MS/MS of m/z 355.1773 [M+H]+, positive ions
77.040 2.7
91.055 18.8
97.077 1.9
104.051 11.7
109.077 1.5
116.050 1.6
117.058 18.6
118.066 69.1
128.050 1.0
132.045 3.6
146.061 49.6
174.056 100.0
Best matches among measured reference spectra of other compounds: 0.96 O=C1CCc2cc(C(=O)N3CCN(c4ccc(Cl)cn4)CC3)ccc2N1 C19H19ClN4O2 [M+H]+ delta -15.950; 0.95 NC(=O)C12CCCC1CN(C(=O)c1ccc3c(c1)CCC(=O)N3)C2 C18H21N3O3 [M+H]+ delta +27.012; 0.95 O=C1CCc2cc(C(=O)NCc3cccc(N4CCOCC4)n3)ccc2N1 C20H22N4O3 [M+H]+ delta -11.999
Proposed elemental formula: C19H22N4O3
Informative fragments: 91.055 = benzyl/tropylium, 77.040 = phenyl
Output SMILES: Cc1nn(C)cc1C1OCCC1NC(=O)c1ccc2c(c1)CCC(=O)N2
Which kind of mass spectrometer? Bruker timsTOF Pro 2
CE: 60 eV
CCS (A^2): 196.9
